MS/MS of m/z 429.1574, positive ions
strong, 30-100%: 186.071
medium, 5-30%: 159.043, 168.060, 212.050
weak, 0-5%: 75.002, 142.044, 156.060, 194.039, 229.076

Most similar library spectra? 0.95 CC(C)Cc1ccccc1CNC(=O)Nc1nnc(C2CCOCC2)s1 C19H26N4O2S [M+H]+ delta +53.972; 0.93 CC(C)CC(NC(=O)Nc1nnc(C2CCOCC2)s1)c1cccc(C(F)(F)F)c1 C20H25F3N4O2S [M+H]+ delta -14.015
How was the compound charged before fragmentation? [M+H]+
Theoretical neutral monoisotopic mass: 428.1494
MolecularFormula: C19H23F3N4O2S
Annotated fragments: 159.043 C8H6F3+
Annotated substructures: urea; benzene ring; trifluoromethyl
Elucidated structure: n1nc(NC(=O)NC(CCC)c2cccc(C(F)(F)F)c2)sc1C1CCOCC1
MS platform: Bruker timsTOF Pro 2
Which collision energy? 40 eV
Collision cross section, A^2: 204.4
